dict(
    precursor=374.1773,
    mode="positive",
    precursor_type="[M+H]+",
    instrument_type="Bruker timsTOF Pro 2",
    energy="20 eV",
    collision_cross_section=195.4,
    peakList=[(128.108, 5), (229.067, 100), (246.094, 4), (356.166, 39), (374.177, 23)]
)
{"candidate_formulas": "C21H24FNO4 (+2.9 ppm), C15H29F2NO5S (-9.2 ppm), C13H32ClN5OS2 (-9.8 ppm); 69 CHNOPSFCl formulas within 10 ppm", "formula": "C21H24FNO4", "smiles": "COc1ccc(-c2ccc(C(=O)NCC(O)C3CCOCC3)c(F)c2)cc1", "name": "3-fluoro-N-[2-hydroxy-2-(oxan-4-yl)ethyl]-4'-methoxy-[1,1'-biphenyl]-4-carboxamide"}
